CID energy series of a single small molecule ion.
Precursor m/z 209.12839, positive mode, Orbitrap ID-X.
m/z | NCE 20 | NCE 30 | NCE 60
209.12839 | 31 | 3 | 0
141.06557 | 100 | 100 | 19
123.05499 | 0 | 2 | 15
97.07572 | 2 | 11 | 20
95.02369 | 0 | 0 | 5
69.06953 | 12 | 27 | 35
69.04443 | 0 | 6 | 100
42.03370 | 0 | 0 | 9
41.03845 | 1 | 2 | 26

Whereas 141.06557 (C6H9N2O2+) is the most intense fragment under gentle conditions, 69.04443 (C3H5N2+) prevails under harsh ones.
Fragmented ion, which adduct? [M+H]+
Assign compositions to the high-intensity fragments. 141.06557 C6H9N2O2+; 123.05499 C6H7N2O+; 97.07572 C5H9N2+; 69.06953 C5H9+; 69.04443 C3H5N2+; 41.03845 C3H5+
State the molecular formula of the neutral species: C11H16N2O2
Can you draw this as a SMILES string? CCc1c(C(=O)O)cnn1C1CCCC1
